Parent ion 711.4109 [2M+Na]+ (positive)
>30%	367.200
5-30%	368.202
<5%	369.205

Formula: C20H28N2O3
Precursor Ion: C40H56N4NaO6+
Fragments: 367.200 C20H28N2NaO3+
Instrument: Bruker timsTOF Pro 2
Collision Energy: 40 eV
Ccs: 273.4
